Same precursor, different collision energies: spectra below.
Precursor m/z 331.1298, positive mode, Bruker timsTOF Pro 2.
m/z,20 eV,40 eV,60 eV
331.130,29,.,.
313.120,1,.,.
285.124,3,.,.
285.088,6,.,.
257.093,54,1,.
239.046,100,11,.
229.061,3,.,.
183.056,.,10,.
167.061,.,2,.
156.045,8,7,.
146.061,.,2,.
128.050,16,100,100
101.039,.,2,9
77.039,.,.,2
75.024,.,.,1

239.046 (C13H7N2O3+) dominates at low energy and 128.050 (C9H6N+) at high energy.
Ionization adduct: [M+H]+. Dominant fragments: 257.093 C14H13N2O3+; 239.046 C13H7N2O3+; 183.056 C11H7N2O+; 128.050 C9H6N+. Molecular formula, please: C17H18N2O5. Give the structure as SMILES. CCOC(=O)C(NC(=O)c1nccc2ccccc12)C(=O)OCC.
